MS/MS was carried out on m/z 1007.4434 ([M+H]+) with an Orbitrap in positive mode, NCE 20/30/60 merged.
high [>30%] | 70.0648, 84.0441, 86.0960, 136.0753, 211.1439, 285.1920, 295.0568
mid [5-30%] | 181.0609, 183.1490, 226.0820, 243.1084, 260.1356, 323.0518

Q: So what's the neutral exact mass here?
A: 1006.4365
Q: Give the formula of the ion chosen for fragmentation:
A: C43H67N12O12S2+
Q: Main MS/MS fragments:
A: 285.1920 C13H25N4O3+, 86.0960 C5H12N+, 70.0648 C4H8N+
Q: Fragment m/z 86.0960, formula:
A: C5H12N+
Q: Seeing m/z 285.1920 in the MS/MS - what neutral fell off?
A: C30H42N8O9S2
Q: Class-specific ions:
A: 136.0753 = tyrosine immonium; 86.0960 = leucine/isoleucine immonium; 70.0648 = pyrrolinium (proline/pyrrolidine immonium)
Q: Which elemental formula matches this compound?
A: C43H66N12O12S2
Q: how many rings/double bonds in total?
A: 17
Q: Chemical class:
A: Amino acids, peptides, and analogues
Q: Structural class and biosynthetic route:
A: Amino acids and Peptides; Oligopeptides
Q: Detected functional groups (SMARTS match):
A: amide; lactam; phenol; primary amine; benzene ring; pyrrolidine
Q: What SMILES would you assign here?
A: CCC(C)C1NC(=O)C(Cc2ccc(O)cc2)NC(=O)C(N)CSSCC(C(=O)N2CCCC2C(=O)NC(CC(C)C)C(=O)NCC(N)=O)NC(=O)C(CC(N)=O)NC(=O)C(CCC(N)=O)NC1=O
Q: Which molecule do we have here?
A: oxystin
Q: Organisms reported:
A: Oxystelma esculentum
